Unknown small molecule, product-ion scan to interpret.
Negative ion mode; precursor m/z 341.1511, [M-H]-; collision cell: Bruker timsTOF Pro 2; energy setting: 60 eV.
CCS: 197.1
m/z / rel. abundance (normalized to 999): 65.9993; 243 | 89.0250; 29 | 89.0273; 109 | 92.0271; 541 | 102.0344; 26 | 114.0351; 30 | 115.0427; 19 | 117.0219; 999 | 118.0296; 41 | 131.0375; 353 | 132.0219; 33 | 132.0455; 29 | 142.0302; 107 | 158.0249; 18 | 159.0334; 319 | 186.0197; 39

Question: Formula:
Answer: C19H22N2O4
Question: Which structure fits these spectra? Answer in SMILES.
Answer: O=C(c1cc(-c2cccc(O)c2)on1)N1CCC(C2CCOC2)CC1
Question: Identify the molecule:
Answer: 3-{3-[4-(oxolan-3-yl)piperidine-1-carbonyl]-1,2-oxazol-5-yl}phenol
